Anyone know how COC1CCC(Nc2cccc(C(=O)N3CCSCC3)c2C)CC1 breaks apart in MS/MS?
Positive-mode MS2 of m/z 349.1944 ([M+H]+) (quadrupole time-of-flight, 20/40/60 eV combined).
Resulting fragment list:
"Mass","Height","Annotation"
"77.0388","0.05","C6H5+"
"79.0547","0.14","C6H7+"
"81.0706","0.27","C6H9+"
"106.0658","0.38","C7H8N+"
"134.0608","1.00","C8H8NO+"
"186.1283","0.05","C13H16N+"
"214.1236","0.06","C14H16NO+"
"237.1065","0.68","C12H17N2OS+"
"246.1502","0.56","C15H20NO2+"
"317.1691","0.07","C18H25N2OS+"
"349.1952","0.93","C19H29N2O2S+"
